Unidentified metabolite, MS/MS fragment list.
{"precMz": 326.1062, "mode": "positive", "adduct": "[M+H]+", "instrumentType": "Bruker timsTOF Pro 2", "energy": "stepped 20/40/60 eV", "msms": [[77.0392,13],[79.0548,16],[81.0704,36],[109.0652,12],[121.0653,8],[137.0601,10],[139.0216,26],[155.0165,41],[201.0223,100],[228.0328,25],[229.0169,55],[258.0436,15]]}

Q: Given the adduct [M+H]+, what is the neutral mass? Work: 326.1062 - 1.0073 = 325.0989 Da.
Mass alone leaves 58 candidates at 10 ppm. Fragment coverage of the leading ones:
C13H13F2N5O3 +0.9 ppm, 86%
C15H19NO5S +1.6 ppm, 100%
C13H21F2NO2S2 +2.3 ppm, 100%
C10H20ClN5O3S +4.3 ppm, 96%
Result: C15H19NO5S (+1.6 ppm, RDBE 7). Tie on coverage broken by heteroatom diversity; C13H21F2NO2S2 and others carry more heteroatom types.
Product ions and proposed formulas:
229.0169 C9H9O5S+, loss of C6H11N
228.0328 C9H10NO4S+, loss of C6H10O
201.0223 C8H9O4S+, loss of C7H11NO
155.0165 C7H7O2S+, loss of C8H13NO3
139.0216 C7H7OS+, loss of C8H13NO4
81.0704 C6H9+, loss of C9H11NO5S
79.0548 C6H7+, loss of C9H13NO5S
These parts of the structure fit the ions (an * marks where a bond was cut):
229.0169 *S(=O)(=O)c1ccc(OC)cc1CC(=O)O
201.0223 *c1ccc(S(*)(=O)=O)c(CC(=O)O)c1
81.0704 *CC=C(C)CC*
79.0548 *CC=C(C)CC*
The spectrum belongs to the C15H19NO5S compound C1=C(C)CCN(S(=O)(=O)c2ccc(OC)cc2CC(=O)O)C1.
